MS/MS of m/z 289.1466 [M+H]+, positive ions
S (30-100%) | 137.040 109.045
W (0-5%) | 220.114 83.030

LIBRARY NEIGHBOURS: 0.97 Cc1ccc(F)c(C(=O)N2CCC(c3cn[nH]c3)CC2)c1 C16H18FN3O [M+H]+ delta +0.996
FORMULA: C15H17FN4O
DIAGNOSTIC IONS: 109.045 = fluorobenzyl
SMILES: Cc1ccc(C(=O)N2CCC(n3cncn3)CC2)cc1F
NAME: 1-(3-fluoro-4-methylbenzoyl)-4-(1H-1,2,4-triazol-1-yl)piperidine
INSTRUMENT: Bruker timsTOF Pro 2
COLLISION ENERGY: 40 eV
CCS: 169.4
